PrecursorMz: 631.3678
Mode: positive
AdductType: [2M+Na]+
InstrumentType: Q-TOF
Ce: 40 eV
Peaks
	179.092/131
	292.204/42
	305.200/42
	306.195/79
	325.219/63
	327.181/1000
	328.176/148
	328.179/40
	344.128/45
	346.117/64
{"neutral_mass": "304.1899", "formula": "C16H24N4O2", "fragments": "179.092 C8H11N4O+", "smiles": "c1(NC(=O)NCC2(O)CCCCCC2)cnc(C2CC2)nc1"}
